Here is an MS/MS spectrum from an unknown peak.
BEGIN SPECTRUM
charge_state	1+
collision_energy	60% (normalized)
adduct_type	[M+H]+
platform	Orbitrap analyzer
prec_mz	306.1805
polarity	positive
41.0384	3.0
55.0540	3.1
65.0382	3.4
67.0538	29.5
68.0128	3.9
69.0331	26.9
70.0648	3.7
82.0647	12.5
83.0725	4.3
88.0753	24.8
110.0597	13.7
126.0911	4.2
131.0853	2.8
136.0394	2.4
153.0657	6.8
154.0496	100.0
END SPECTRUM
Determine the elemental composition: C16H23N3O3
Functional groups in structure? amide; tertiary amine; morpholine
Inferred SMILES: O=C(NCC1(N2CCOCC2)CCC1)c1cc(C2CC2)on1
